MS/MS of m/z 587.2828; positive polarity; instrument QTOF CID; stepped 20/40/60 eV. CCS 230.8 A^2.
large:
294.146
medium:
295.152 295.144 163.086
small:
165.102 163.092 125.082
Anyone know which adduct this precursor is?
[2M+H]+
Proposed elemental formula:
C14H19N3O4
Structure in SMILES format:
Cc1ncc(C(=O)N2CCOC(C(=O)O)C2)c(C(C)C)n1
Name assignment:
4-[2-methyl-4-(propan-2-yl)pyrimidine-5-carbonyl]morpholine-2-carboxylic acid
